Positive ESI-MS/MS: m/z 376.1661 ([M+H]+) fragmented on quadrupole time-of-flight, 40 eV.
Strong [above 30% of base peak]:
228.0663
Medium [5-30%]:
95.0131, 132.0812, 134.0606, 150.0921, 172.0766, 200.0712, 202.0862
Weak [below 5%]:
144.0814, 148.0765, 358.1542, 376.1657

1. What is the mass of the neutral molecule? 375.1583
2. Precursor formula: C22H22N3O3+
3. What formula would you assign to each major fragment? 228.0663 C13H10NO3+; 200.0712 C12H10NO2+; 172.0766 C11H10NO+; 134.0606 C8H8NO+; 132.0812 C9H10N+
4. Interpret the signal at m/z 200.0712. C12H10NO2+
5. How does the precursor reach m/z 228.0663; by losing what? C9H12N2
6. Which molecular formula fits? C22H21N3O3
7. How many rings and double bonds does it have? 14
8. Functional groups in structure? amide; aniline nitrogen; benzene ring; furan
9. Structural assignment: Cc1ccc(C(=O)Nc2cccc3c2CCN3C)cc1NC(=O)c1ccco1
